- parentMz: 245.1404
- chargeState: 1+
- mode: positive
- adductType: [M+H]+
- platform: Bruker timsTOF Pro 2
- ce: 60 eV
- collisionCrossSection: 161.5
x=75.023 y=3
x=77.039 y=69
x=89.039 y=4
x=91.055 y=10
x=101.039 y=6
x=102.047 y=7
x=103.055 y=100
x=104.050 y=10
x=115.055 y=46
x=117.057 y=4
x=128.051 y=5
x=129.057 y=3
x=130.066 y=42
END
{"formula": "C13H16N4O", "groups": "alcohol, benzene ring", "smiles": "CC(C)(O)Cn1nnnc1C=Cc1ccccc1"}
